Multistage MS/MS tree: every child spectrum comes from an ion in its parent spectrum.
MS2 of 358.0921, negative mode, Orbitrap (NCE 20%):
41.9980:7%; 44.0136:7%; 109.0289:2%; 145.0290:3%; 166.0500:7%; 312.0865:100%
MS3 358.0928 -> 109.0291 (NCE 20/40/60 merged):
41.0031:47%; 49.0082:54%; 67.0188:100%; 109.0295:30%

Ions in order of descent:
C18H16NO7- -(C12H11NO5)-> C6H5O2-
Question: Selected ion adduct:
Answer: [M+HCOO]-
Question: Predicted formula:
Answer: C17H15NO5
Question: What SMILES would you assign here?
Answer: O=C(NCCC(O)c1ccco1)c1cc(=O)c2ccccc2o1
